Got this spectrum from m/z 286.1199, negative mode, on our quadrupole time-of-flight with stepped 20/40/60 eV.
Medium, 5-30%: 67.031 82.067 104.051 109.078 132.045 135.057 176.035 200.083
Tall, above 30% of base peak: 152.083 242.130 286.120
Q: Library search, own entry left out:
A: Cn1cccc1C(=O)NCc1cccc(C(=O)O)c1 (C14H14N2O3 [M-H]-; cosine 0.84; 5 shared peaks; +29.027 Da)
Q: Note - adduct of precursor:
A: [M-H]-
Q: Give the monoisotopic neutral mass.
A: 287.1270
Q: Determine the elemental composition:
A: C15H17N3O3
Q: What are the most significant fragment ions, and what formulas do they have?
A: 242.130 C14H16N3O-, 200.083 C11H10N3O-, 152.083 C7H10N3O-
Q: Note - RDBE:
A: 9
Q: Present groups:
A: carboxylic acid, amide, benzene ring, pyrazole
Q: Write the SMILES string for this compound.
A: CCCn1nccc1C(=O)NCc1cccc(C(=O)O)c1
